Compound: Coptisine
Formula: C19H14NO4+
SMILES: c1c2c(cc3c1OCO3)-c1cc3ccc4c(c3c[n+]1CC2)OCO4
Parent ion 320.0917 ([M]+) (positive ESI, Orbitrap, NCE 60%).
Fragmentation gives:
s, above 30% of base peak	234.092,249.079,262.087,277.074,290.082,292.098,320.092
m, 5-30%	204.081,219.068,232.077,233.084,247.064,248.071,261.079,263.095,264.102,318.077
